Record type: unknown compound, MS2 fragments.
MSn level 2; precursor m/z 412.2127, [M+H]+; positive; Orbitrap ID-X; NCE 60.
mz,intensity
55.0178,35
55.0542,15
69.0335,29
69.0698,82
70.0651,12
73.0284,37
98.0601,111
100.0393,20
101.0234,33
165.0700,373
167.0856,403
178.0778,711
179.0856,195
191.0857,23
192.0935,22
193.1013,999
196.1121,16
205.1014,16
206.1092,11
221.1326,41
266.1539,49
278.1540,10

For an [M+H]+ ion, the uncharged species has mass 412.2127 - 1.0073 = 411.2054 Da.
34 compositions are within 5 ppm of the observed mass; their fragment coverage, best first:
C24H29NO5 +2.1 ppm, 100%
C22H26FN5O2 -4.0 ppm, 99%
C25H25N5O -1.2 ppm, 97%
C25H33NS2 0.0 ppm, 90%
C20H25F4N5 +2.0 ppm, 89%
C22H26FN5O2 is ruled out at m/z 101.0234, a fragment that C24H29NO5 explains as C4H5O3+.
Consensus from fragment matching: C24H29NO5 (+2.1 ppm error, RDBE 11).
Taking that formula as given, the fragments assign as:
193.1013 C15H13+, loss of C9H17NO5
179.0856 C14H11+, loss of C10H19NO5
178.0778 C14H10+, loss of C10H20NO5
167.0856 C13H11+, loss of C11H19NO5
165.0700 C13H9+, loss of C11H21NO5
98.0601 C5H8NO+, loss of C19H22O4
69.0698 C5H9+, loss of C19H21NO5
Rough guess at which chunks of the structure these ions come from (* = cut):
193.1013 *CC(*)Cc1ccc(-c2ccccc2)cc1
179.0856 *C(*)Cc1ccc(-c2ccccc2)cc1
178.0778 *C(*)Cc1ccc(-c2ccccc2)cc1
167.0856 *Cc1ccc(-c2ccccc2)cc1
Confirmed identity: Sacubitril, C24H29NO5, CCOC(=O)C(C)CC(Cc1ccc(-c2ccccc2)cc1)NC(=O)CCC(=O)O
